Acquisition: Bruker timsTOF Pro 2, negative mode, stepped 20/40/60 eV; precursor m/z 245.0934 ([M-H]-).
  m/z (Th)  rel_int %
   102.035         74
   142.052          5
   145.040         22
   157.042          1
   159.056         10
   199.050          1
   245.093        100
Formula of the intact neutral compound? C13H14N2O3. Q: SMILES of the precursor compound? N#Cc1cccc(C(=O)NCC2(O)CCOC2)c1. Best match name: 3-cyano-N-[(3-hydroxyoxolan-3-yl)methyl]benzamide.
